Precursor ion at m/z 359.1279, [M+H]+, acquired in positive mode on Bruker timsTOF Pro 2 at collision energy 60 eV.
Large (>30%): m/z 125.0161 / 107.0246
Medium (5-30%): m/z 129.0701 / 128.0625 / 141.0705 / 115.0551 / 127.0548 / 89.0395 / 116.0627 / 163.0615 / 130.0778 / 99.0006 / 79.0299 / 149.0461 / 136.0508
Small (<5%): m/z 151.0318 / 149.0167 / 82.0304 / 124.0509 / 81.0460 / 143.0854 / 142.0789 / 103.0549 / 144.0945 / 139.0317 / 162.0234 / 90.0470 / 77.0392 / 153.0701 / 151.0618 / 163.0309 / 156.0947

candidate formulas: C12H23FN2O7S (-1.1 ppm), C11H18F4N6OS (+2.0 ppm), C18H19ClN4O2 (+2.7 ppm), C14H23N4O3PS (-6.2 ppm), C12H19F4N4O2P (+6.8 ppm); 95 CHNOPSFCl formulas within 10 ppm
formula: C18H19ClN4O2
fragments: 141.0705 C11H9+, 129.0701 C10H9+, 128.0625 C10H8+, 127.0548 C10H7+, 125.0161 C7H6Cl+, 116.0627 C9H8+, 115.0551 C9H7+, 89.0395 C7H5+
smiles: Cc1noc2ncnc(NCC3(c4cccc(Cl)c4)CCOCC3)c12
